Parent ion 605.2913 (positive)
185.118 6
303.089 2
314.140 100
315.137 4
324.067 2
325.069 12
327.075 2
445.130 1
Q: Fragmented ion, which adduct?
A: [2M+Na]+
Q: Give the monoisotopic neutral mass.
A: 291.1495
Q: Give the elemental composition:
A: C14H18FN5O
Q: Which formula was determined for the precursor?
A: C28H36F2N10NaO2+
Q: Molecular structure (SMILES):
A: Cc1cc(CNC(=O)NCc2ncnn2C)cc(C)c1F
Q: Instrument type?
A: Bruker timsTOF Pro 2
Q: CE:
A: 20 eV
Q: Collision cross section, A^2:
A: 238.4
